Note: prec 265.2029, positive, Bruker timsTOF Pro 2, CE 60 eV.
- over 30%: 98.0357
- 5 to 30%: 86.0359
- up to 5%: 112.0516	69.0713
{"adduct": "[M+H]+", "candidate_formulas": "C11H25FN4O2 (-2.0 ppm), C14H24N4O (+2.3 ppm), C13H29ClN2O (-4.6 ppm), C13H28O5 (+7.4 ppm), C7H21FN10 (+8.2 ppm); 6 CHNOPSFCl formulas within 10 ppm", "formula": "C14H24N4O", "precursor_ion": "C14H25N4O+", "smiles": "CCC1CCC(N(Cc2nc(=O)[nH][nH]2)C2CC2)CC1"}
